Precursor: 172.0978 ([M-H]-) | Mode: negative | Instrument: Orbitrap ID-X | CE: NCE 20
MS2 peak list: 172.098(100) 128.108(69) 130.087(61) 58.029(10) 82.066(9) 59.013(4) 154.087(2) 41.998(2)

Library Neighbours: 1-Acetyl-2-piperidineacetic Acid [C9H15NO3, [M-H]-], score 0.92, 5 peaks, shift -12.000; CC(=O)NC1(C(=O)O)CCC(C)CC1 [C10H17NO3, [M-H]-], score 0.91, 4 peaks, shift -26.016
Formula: C8H15NO3
Fragments: 130.087 C6H12NO2-, 128.108 C7H14NO-, 58.029 C2H4NO-
Diagnostic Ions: 59.013 = acetate or sugar cross-ring ion
Smiles: C(=O)(O)CCCCCNC(C)=O
Name: 6-Acetamidohexanoic acid
